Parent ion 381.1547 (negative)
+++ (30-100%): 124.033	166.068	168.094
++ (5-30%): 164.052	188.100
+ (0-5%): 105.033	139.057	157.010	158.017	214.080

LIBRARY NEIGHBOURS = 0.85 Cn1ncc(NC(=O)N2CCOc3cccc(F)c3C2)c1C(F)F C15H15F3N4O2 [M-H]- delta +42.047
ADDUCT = [M-H]-
FORMULA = C18H21F3N4O2
SMILES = CC(C)Cn1cc(NC(=O)N2CCOc3cc(F)ccc3C2)c(C(F)F)n1
INSTRUMENT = Bruker timsTOF Pro 2
COLLISION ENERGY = 40 eV
CCS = 191.7
